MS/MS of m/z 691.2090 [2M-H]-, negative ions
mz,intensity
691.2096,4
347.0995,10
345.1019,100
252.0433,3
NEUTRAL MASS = 346.1084
FORMULA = C18H19ClN2O3
RDBE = 10
GROUPS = amide; phenol; alcohol; benzene ring; pyridine; piperidine; aryl chloride
SMILES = O=C(c1cc(O)ccc1Cl)N1CCC(O)(Cc2ccncc2)CC1
INSTRUMENT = Bruker timsTOF Pro 2
COLLISION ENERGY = 20 eV
CCS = 252.2
